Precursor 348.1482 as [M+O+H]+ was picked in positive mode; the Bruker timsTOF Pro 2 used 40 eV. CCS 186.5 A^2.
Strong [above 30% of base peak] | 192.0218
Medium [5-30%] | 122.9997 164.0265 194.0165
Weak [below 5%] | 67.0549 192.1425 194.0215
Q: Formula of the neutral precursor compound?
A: C18H22ClN3O
Q: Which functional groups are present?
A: amide; secondary amine; benzene ring; indole; pyrrolidine; aryl chloride
Q: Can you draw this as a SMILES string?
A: c12ccccc1c(Cl)c(C(=O)N1CCC3CNCC3CC1)n2C
Q: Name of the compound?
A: 2-[(3aR,8aS)-decahydropyrrolo[3,4-d]azepine-6-carbonyl]-3-chloro-1-methyl-1H-indole
